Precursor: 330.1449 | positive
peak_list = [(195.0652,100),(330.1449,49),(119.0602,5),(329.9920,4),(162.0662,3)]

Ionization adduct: [M+H]+
Formula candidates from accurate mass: C17H19N3O4 (+0.2 ppm), C17H25ClFNS (-1.2 ppm), C11H28N3O2PS2 (+4.8 ppm), C15H24NO5P (-4.8 ppm); 25 CHNOPSFCl formulas within 5 ppm
So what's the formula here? C17H19N3O4
Putative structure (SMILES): COc1cc(C(=O)NN=C(C)c2cccnc2)cc(OC)c1OC
MS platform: Orbitrap ID-X
CE: 20% (normalized)
